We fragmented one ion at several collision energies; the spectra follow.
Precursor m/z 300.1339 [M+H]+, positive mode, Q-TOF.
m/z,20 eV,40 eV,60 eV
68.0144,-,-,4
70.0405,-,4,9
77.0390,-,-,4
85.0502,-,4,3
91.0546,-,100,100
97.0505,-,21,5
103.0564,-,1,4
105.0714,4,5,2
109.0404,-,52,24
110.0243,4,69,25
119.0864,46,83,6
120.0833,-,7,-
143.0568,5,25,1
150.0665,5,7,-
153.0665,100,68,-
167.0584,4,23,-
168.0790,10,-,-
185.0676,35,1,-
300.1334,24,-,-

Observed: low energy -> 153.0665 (C7H9N2O2+) base peak; high energy -> 91.0546 (C7H7+) base peak.
Question: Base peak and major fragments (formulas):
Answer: 153.0665 C7H9N2O2+; 110.0243 C5H4NO2+; 109.0404 C5H5N2O+; 91.0546 C7H7+
Question: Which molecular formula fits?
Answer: C16H17N3O3
Question: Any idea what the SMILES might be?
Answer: Cc1ccccc1C1C(=O)NCCN1C(=O)c1ncoc1C
